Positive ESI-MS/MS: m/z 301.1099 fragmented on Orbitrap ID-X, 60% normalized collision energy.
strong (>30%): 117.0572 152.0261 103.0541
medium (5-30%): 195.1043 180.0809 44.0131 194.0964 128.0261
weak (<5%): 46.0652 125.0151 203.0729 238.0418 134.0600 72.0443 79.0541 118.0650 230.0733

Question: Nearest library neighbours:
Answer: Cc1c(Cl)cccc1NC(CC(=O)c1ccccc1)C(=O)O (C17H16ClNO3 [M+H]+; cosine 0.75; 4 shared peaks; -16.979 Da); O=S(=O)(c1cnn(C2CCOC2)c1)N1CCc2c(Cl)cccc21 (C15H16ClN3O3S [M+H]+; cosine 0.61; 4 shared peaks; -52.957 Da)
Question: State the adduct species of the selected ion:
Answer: [M+H]+
Question: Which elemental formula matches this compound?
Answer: C17H17ClN2O
Question: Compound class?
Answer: Benzoxazines
Question: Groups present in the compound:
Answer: aniline nitrogen, benzene ring, aryl chloride
Question: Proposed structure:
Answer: CCN=C1Nc2ccc(Cl)cc2C(C)(c2ccccc2)O1
